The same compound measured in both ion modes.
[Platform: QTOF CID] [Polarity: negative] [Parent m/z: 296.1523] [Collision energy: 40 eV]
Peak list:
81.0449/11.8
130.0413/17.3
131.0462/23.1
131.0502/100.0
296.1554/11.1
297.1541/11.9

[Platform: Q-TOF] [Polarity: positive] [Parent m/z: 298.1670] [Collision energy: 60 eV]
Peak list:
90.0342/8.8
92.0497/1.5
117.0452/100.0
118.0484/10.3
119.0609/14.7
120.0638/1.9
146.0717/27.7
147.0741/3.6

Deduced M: 297.1596 from 296.1523 as [M-H]-, 297.1597 from 298.1670 as [M+H]+.
- MolecularFormula: C16H19N5O
- Dominant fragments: from the [M+H]+ precursor, 146.0717 C8H8N3+, 119.0609 C7H7N2+, 117.0452 C7H5N2+, 90.0342 C6H4N+
- Structure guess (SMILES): C(Nc1cc2cc[nH]c2cn1)C1CCOC1c1ccnn1C
